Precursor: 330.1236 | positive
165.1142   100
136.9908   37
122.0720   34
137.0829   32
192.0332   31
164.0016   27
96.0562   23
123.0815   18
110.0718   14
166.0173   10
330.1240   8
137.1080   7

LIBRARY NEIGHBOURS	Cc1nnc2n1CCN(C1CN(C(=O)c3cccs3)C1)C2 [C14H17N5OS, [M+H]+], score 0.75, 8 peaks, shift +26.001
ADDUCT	[M+H]+
NEUTRAL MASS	329.1156
FORMULA	C15H16ClN7
PRECURSOR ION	C15H17ClN7+
SMILES	Cc1nnc2n1CCN(C1CN(c3ncc(C#N)cc3Cl)C1)C2
NAME	5-chloro-6-(3-{3-methyl-5H,6H,7H,8H-[1,2,4]triazolo[4,3-a]pyrazin-7-yl}azetidin-1-yl)pyridine-3-carbonitrile
INSTRUMENT	Bruker timsTOF Pro 2
COLLISION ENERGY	40 eV
CCS	186.8
